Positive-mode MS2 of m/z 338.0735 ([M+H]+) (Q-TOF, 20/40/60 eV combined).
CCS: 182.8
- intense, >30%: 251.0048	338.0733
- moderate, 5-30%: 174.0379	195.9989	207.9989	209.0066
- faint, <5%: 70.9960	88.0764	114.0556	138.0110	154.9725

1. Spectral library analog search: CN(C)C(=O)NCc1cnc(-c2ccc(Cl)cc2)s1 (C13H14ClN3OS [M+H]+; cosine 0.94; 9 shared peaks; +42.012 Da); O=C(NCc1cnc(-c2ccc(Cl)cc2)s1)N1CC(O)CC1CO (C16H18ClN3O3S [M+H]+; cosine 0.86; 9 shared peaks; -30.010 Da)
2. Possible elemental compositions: C8H7F4N9O2 (+1.0 ppm), C10H11ClF3N7O (-1.0 ppm), C10H19ClF2NO5P (+1.4 ppm), C15H16ClN3O2S (+3.1 ppm), C13H18ClFNO4P (+4.8 ppm); 96 CHNOPSFCl formulas within 10 ppm
3. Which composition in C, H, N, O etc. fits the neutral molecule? C15H16ClN3O2S
4. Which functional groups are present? urea; benzene ring; morpholine; thiazole; aryl chloride
5. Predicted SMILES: Clc1ccc(-c2ncc(CNC(=O)N3CCOCC3)s2)cc1
